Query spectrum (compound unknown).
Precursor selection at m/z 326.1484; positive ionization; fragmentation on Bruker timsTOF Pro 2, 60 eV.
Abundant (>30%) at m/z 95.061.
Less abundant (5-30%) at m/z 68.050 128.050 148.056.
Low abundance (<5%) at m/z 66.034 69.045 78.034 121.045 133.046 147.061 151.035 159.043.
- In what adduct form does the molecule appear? [M+H]+
- Fragment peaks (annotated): 95.061 C5H7N2+, 68.050 C4H6N+
- Predicted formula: C16H18F3N3O
- Structure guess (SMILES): Cc1c[nH]nc1CN1CCOC(c2ccccc2C(F)(F)F)C1
